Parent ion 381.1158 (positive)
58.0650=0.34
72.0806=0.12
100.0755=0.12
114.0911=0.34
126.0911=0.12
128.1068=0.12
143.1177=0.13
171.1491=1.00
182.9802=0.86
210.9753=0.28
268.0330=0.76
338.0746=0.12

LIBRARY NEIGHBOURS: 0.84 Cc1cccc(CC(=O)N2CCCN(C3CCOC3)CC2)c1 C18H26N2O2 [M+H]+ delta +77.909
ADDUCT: [M+H]+
FORMULA: C18H25BrN2O2
FRAGMENTS: 268.0330 C12H15BrNO+; 182.9802 C8H8Br+; 171.1491 C9H19N2O+
SMILES: O=C(CCc1ccccc1Br)N1CCCN(C2CCOC2)CC1
NAME: 3-(2-bromophenyl)-1-[4-(oxolan-3-yl)-1,4-diazepan-1-yl]propan-1-one
INSTRUMENT: Orbitrap ID-X
COLLISION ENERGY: NCE 45
